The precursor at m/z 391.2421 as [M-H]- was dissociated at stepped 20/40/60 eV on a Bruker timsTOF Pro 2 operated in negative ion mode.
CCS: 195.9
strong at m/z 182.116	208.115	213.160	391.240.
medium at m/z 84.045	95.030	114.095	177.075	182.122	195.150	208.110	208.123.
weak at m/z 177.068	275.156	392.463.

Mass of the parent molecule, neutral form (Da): 392.2475. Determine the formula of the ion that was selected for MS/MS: C22H32FN2O3-. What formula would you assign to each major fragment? 177.075 C11H10FO-, 114.095 C6H12NO-, 95.030 C6H4F-. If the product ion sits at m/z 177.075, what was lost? C11H22N2O2. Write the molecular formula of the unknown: C22H33FN2O3. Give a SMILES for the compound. CC(C)CCC(=O)NCC1(O)CCN(C(=O)CC(C)(C)c2ccc(F)cc2)C1.
